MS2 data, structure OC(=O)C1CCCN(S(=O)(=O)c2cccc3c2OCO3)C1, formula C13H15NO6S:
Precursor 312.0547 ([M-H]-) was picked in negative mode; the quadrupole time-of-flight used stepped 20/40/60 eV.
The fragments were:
**INTENSE (over 30%)** 268.0657
**MODERATE (5 to 30%)** 91.0194 123.0083 184.9912 238.0548 312.0558
**FAINT (up to 5%)** 121.0292 155.9881 156.9960 200.0020
CCS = 161.1
